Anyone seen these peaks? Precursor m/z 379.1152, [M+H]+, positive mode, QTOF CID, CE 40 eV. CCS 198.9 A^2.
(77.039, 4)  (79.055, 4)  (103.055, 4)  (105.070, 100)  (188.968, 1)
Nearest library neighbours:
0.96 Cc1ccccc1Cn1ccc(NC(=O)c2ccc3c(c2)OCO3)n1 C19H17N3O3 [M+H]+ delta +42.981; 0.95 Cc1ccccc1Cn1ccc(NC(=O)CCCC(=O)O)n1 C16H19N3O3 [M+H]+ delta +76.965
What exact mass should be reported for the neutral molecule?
378.1072
From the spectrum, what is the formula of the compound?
C18H22N2O3S2
Formula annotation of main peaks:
105.070 C8H9+; 79.055 C6H7+; 77.039 C6H5+
List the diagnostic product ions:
77.039 = phenyl
Canonical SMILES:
c1cc(CN2CCC(NC(=O)c3cc(S(C)(=O)=O)cs3)C2)ccc1C
